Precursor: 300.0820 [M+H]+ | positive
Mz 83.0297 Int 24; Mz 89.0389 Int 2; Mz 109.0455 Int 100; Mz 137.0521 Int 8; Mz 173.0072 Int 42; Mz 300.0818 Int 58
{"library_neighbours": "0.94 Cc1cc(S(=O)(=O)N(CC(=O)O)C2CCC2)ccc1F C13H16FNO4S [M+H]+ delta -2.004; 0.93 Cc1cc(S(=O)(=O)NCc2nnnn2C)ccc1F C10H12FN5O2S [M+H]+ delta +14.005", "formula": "C12H14FN3O3S", "precursor_ion": "C12H15FN3O3S+", "fragments": "173.0072 C7H6FO2S+, 109.0455 C7H6F+", "diagnostic_ions": "109.0455 = fluorobenzyl", "rdbe": "7", "groups": "sulfonamide; benzene ring; aryl fluoride", "smiles": "c1cc(S(=O)(=O)Nc2nnc(C(C)C)o2)cc(F)c1C", "instrument": "Bruker timsTOF Pro 2", "collision_energy": "20/40/60 eV combined", "ccs": "166.7"}
